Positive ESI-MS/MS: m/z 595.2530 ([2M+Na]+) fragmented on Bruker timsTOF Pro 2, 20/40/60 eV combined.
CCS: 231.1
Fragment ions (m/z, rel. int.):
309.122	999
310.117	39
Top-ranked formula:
C16H18N2O3
What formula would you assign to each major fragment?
309.122 C16H18N2NaO3+
